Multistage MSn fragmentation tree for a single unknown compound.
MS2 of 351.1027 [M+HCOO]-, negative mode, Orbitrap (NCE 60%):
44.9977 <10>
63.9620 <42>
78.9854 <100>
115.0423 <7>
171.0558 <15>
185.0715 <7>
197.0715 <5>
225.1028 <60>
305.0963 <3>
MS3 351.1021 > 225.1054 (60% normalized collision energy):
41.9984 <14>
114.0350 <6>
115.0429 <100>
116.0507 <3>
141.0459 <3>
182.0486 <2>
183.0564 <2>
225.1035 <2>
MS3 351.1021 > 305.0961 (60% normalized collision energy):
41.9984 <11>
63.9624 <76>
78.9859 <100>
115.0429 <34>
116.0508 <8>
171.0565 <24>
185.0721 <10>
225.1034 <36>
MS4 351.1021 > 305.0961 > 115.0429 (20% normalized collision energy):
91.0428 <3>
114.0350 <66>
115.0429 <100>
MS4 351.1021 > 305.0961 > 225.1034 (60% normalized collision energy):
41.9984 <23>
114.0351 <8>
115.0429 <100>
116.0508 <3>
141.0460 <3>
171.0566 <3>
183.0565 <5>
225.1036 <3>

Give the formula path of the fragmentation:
C16H19N2O5S- -(CH2O2)-> C15H17N2O3S- -(C7H12NO3S)-> C8H5N-
C16H19N2O5S- -(CH2O2)-> C15H17N2O3S- -(CH4O2S)-> C14H13N2O-
1. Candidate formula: C15H18N2O3S
2. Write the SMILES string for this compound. C1CC(S(C)(=O)=O)CN(C(=O)c2ccc3cc[nH]c3c2)C1
